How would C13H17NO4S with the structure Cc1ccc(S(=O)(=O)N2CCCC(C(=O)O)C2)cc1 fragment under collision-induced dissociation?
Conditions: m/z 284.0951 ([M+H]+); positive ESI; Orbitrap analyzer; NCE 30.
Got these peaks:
<peaks>
• 82.0650[35]
• 83.0728[44]
• 84.0808[28]
• 91.0545[77]
• 98.0600[27]
• 109.0648[145]
• 155.0162[880]
• 184.0429[691]
• 238.0899[1000]
</peaks>
